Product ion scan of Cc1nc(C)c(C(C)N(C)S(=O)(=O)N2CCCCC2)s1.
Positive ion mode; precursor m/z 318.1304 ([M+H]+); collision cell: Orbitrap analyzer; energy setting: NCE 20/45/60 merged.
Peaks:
peak	ProductMz	height (%)
1	73.0104	17
2	84.0806	23
3	114.0371	100
4	122.0269	11
5	148.0427	14
6	155.0637	12
7	205.1008	13
8	318.1309	87
